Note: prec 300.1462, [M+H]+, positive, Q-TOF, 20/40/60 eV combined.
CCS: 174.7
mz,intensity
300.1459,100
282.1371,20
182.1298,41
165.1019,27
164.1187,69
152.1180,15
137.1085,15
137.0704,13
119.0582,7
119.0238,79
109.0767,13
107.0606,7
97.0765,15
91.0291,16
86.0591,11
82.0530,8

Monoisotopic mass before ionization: 299.1382. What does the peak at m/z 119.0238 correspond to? C6H3N2O+. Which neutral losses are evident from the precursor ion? H2O (water) to 282.1371. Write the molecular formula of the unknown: C15H17N5O2. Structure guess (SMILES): CCn1ccnc1C1OCCC1NC(=O)c1c[nH]c(C#N)c1.
